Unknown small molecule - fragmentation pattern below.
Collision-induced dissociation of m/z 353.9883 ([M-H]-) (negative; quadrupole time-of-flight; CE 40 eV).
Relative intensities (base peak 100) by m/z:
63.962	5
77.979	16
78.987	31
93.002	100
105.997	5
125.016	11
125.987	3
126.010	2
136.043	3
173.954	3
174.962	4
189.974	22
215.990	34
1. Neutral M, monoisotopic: 354.9951
2. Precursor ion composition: C11H13ClNO6S2-
3. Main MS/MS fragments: 215.990 C8H7ClNO2S-, 189.974 C6H5ClNO2S-, 174.962 C6H4ClO2S-, 105.997 C2H4NO2S-, 93.002 C2H5O2S-, 78.987 CH3O2S-, 77.979 CH2O2S-, 63.962 O2S-
4. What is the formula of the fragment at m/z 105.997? C2H4NO2S-
5. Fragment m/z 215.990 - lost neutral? C3H6O4S
6. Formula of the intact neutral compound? C11H14ClNO6S2
7. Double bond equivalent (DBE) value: 5
8. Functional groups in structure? carboxylic acid, sulfone, sulfonamide, benzene ring, aryl chloride
9. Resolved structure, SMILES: CC(CS(C)(=O)=O)NS(=O)(=O)c1cc(Cl)cc(C(=O)O)c1
